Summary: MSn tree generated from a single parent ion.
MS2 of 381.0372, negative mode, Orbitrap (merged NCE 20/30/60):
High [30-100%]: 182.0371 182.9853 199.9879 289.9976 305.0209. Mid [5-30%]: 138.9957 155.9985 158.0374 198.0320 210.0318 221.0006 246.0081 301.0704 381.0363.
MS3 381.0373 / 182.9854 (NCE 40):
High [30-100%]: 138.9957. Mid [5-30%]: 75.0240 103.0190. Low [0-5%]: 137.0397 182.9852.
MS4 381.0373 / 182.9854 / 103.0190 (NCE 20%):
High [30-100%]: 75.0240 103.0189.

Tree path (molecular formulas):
C17H14ClO8-, minus C9H10O5 gives C8H4ClO3-, minus CHClO2 gives C7H3O-
- Which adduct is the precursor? [M-H]-
- what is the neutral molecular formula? C17H15ClO8
- Which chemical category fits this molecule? Diphenylethers
- Structure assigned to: 3-chloro-6-hydroxy-2-(4-hydroxy-2-methoxy-6-methoxycarbonylphenoxy)-4-methylbenzoic acid
- Predicted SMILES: COC(=O)c1cc(O)cc(OC)c1Oc1c(Cl)c(C)cc(O)c1C(=O)O
